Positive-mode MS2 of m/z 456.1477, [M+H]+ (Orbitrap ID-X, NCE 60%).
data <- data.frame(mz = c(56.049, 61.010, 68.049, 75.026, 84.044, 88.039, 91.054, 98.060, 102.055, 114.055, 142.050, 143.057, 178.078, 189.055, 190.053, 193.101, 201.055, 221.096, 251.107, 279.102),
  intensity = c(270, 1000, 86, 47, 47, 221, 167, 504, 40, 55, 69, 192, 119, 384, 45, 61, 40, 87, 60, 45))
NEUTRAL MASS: 455.1403
PRECURSOR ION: C24H26NO6S+
FRAGMENTS: 189.055 C11H9O3+; 98.060 C5H8NO+; 88.039 C3H6NO2+; 61.010 C2H5S+; 56.049 C3H6N+
DIAGNOSTIC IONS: 91.054 = benzyl/tropylium
FORMULA: C24H25NO6S
RDBE: 13
CLASS: Organic acids and derivatives > Carboxylic acids and derivatives > Amino acids, peptides, and analogues
GROUPS: carboxylic acid; amide; thioether; benzene ring
SMILES: CSCCC(NC(=O)COc1ccc2c(C)c(Cc3ccccc3)c(=O)oc2c1)C(=O)O
NAME: EiM07-17099
